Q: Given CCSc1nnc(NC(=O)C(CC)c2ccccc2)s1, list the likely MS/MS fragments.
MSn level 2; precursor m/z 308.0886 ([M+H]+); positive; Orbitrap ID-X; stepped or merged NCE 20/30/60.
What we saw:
(43.029,3)
(75.001,8)
(91.054,61) <C7H7+>
(99.996,5) <C2H2N3S+>
(119.085,19) <C9H11+>
(133.984,39) <C2H4N3S2+>
(162.015,100) <C4H8N3S2+>
(308.088,44) <C14H18N3OS2+>
